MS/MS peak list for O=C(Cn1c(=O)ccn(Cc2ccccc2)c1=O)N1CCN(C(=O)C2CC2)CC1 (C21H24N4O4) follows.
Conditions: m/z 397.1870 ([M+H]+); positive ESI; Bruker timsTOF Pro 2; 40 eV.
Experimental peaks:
82.0295 23 C4H4NO+
91.0550 999 C7H7+
96.0086 81 C4H2NO2+
120.0814 536 C8H10N+
215.0821 714 C12H11N2O2+
243.0772 100 C13H11N2O3+
Collision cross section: 191.7
